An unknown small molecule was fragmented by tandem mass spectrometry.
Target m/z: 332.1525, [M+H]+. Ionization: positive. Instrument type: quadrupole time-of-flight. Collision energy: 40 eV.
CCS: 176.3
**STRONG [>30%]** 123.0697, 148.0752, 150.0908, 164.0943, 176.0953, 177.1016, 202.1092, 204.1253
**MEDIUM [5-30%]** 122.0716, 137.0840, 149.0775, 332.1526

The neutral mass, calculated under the [M+H]+ assumption, is 332.1525 - 1.0073 = 331.1452 Da.
Tolerance 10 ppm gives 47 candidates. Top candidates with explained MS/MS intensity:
C16H18FN5O2 +2.3 ppm, 100%
C14H23FN3O3P -2.7 ppm, 100%
C15H23ClFN3O2 -3.2 ppm, 100%
Rather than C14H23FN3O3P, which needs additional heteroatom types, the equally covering C16H18FN5O2 is selected (+2.3 ppm, RDBE 10).
My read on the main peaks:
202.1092 C10H12N5+, loss of C6H7FO2
150.0908 C9H12NO+, loss of C7H7FN4O
148.0752 C9H10NO+, loss of C7H9FN4O
Parts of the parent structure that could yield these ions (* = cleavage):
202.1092 *CC(*)CNc1cc(CC)nc2ncnn12
Solution: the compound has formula C16H18FN5O2 and SMILES CCc1cc(NCC(O)COc2cccc(F)c2)n2ncnc2n1.
